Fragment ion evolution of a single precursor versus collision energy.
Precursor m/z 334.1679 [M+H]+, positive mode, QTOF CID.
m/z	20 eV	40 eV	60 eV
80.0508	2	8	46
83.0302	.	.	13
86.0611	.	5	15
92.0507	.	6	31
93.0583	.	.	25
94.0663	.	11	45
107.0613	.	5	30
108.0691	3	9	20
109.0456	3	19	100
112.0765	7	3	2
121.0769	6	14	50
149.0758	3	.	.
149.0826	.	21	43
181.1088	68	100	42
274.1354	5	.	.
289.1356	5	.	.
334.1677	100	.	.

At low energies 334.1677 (C16H21FN5O2+) dominates the spectrum; 109.0456 (C7H6F+) does so at high energies.
- Annotate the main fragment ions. 181.1088 C8H13N4O+; 149.0826 C7H9N4+; 109.0456 C7H6F+; 86.0611 C4H8NO+
- Proposed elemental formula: C16H20FN5O2
- Resolved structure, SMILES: n1nc(C2CN(CC(=O)NCc3ccccc3F)CC2OC)c[nH]1
